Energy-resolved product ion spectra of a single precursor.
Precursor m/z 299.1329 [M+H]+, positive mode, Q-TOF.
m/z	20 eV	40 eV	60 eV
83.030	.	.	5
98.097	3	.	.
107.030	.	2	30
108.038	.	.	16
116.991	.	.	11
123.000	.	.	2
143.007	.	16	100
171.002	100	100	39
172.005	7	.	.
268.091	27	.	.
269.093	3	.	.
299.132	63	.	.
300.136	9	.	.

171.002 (C8H5ClFO+) rules the low-energy spectrum, and 143.007 (C7H5ClF+) rules the high-energy one.
Fragments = 268.091 C14H16ClFNO+; 171.002 C8H5ClFO+; 143.007 C7H5ClF+; 108.038 C7H5F+; 107.030 C7H4F+
Formula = C15H20ClFN2O
Smiles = CNCC1CCN(C(=O)c2cc(C)c(F)cc2Cl)CC1
